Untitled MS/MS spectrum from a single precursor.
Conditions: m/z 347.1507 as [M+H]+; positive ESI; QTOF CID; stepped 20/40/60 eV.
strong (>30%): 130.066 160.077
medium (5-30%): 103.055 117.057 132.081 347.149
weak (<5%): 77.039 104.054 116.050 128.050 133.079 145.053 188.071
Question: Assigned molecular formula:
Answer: C20H18N4O2
Question: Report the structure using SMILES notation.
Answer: COc1cccc2[nH]cc(CC(=O)Nc3cccc(-c4cn[nH]c4)c3)c12
